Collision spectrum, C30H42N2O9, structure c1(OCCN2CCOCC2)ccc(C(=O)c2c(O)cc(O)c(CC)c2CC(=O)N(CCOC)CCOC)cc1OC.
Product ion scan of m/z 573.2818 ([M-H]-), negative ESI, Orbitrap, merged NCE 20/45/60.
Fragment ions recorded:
93.034/5 [C6H5O-]; 123.045/5 [C7H7O2-]; 175.040/5 [C10H7O3-]; 267.065/7 [C16H11O4-]; 278.139/6 [C15H20NO4-]; 283.060/9 [C16H11O5-]; 284.068/4 [C16H12O5-]; 299.091/5 [C17H15O5-]; 304.119/5 [C16H18NO5-]; 311.055/11; 326.078/6 [C18H14O6-]; 336.144/21 [C17H22NO6-]; 428.170/6 [C23H26NO7-]; 440.170/19 [C24H26NO7-]; 444.165/8 [C23H26NO8-]; 573.280/100 [C30H41N2O9-]
